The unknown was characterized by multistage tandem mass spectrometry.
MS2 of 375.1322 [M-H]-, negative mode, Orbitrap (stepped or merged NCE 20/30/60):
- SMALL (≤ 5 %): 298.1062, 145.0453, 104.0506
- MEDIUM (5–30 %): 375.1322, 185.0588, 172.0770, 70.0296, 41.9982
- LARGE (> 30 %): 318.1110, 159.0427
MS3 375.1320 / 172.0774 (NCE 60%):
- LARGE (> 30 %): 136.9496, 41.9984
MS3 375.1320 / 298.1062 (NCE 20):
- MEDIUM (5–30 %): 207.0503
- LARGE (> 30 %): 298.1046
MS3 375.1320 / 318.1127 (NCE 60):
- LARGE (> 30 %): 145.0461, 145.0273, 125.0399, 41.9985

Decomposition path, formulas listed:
C20H18F3N2O2-, minus C2H3NO gives C18H15F3NO-
Which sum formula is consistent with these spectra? C20H19F3N2O2
Assigned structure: CNC(=O)C(NC(=O)C1CC1c1ccc(C(F)(F)F)cc1)c1ccccc1
